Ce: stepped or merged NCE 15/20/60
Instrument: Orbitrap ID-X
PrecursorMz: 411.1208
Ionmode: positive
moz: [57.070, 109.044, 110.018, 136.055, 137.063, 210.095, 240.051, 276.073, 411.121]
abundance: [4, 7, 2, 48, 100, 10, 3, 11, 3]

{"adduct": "[M+H]+", "neutral_mass": "410.1134", "precursor_ion": "C19H24FN2O3S2+", "fragments": "276.073 C11H18NO3S2+; 210.095 C11H16NOS+; 136.055 C8H7FN+", "diagnostic_ions": "109.044 = fluorobenzyl, 57.070 = butyl cation", "formula": "C19H23FN2O3S2", "rdbe": "9", "groups": "amide; aniline nitrogen; sulfonamide; benzene ring; thiophene; aryl fluoride", "smiles": "CC(C)(C)C(=O)NCCc1ccc(S(=O)(=O)N2CCc3cc(F)ccc32)s1"}
